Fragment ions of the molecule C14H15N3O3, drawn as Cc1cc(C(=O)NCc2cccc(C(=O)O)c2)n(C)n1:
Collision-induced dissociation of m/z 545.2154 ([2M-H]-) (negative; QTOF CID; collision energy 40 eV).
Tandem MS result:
| m/z | rel. int. |
|---|---|
| 95.0624 | 21 |
| 104.0528 | 9 |
| 138.0655 | 11 |
| 228.1149 | 31 |
| 272.1024 | 100 |
CCS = 231.4
